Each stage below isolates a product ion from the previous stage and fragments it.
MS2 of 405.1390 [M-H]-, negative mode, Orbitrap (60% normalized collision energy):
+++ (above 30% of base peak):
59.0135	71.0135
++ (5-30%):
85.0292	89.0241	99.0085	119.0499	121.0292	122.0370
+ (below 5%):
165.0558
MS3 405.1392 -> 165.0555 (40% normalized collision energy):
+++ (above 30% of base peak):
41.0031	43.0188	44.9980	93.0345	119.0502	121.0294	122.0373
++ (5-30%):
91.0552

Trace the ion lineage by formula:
C17H25O11- -(C8H16O8)-> C9H9O3-
- Anyone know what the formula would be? C17H26O11
- Name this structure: 8-O-Acetylharpagide
- Structure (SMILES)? C1=COC(OC2OC(CO)C(O)C(O)C2O)C2C(C)(OC(C)=O)CC(O)C12O
